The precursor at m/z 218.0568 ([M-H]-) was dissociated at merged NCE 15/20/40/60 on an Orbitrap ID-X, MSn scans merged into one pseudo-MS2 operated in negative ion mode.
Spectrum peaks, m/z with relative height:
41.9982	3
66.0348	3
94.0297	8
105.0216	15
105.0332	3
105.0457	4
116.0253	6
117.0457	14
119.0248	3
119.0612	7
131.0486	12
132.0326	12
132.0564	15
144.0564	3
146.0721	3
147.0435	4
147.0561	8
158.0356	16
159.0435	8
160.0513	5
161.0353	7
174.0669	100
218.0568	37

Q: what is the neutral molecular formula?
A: C10H9N3O3
Q: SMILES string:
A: Cn1cc(-n2cc(C(=O)O)ccc2=O)cn1
Q: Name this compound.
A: 1-(1-methyl-1H-pyrazol-4-yl)-6-oxo-1,6-dihydropyridine-3-carboxylic acid
